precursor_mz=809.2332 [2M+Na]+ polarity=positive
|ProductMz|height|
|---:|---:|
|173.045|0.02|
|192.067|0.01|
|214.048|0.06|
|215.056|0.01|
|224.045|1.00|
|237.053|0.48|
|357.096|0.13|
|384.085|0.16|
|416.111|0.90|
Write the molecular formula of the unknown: C22H19NO6. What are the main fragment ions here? 416.111 C22H19NNaO6+, 384.085 C21H15NNaO5+, 237.053 C13H10NaO3+, 214.048 C10H9NNaO3+. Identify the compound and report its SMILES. COC(=O)c1ccc2ccccc2c1OCC(=O)Nc1ccc2c(c1)OCCO2. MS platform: Bruker timsTOF Pro 2. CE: 60 eV. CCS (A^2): 282.3.
